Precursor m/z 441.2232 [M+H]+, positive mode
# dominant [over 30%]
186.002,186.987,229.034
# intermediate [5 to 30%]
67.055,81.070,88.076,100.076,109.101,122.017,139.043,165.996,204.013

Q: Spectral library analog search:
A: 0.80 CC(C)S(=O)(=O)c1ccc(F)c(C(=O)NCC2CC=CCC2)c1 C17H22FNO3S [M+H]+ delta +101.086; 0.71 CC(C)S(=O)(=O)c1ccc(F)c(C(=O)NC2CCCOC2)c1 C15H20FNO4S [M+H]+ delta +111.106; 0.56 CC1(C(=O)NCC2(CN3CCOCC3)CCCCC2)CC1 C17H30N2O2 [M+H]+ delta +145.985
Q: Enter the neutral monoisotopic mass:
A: 440.2145
Q: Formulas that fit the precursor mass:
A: C22H39ClF2S2 (+2.1 ppm), C22H33FN2O4S (+3.2 ppm), C17H34ClFN6O2S (+5.2 ppm), C14H32F4N6O3S (-7.6 ppm); 133 CHNOPSFCl formulas within 10 ppm
Q: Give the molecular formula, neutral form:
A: C22H33FN2O4S
Q: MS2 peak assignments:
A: 229.034 C10H10FO3S+; 186.987 C7H4FO3S+; 186.002 C7H5FNO2S+; 109.101 C8H13+; 67.055 C5H7+
Q: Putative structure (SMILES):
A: CC(C)S(=O)(=O)c1ccc(F)c(C(=O)NCC2(CN3CCOCC3)CCCCC2)c1
Q: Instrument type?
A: Bruker timsTOF Pro 2
Q: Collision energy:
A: 60 eV
Q: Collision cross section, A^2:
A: 207.6
